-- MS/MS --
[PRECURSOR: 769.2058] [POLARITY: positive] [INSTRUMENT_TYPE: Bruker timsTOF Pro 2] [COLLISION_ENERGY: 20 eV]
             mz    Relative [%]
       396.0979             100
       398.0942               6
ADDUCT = [2M+Na]+
FORMULA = C20H20ClNO4
PRECURSOR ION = C40H40Cl2N2NaO8+
